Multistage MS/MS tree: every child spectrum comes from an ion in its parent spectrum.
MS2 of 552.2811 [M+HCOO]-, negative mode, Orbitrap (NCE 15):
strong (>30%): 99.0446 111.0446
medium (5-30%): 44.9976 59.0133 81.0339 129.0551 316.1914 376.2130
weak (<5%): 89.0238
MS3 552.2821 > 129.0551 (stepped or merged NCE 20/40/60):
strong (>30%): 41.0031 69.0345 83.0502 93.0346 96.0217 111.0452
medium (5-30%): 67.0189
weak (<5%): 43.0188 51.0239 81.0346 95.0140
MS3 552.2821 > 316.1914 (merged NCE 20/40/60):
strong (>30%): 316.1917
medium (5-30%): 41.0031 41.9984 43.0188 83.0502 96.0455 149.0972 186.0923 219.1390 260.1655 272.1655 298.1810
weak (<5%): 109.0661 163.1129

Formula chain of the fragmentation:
C28H42NO10- -(C22H33NO7)-> C6H9O3-
C28H42NO10- -(C9H16O7)-> C19H26NO3-
formula	C27H41NO8
smiles	CC(=O)OC(C)C=CC(=O)NC1CC(C)C(CC=C(C)C=CC2OC(C)(O)CC3(CO3)C2O)OC1C
reported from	Burkholderia thailandensis
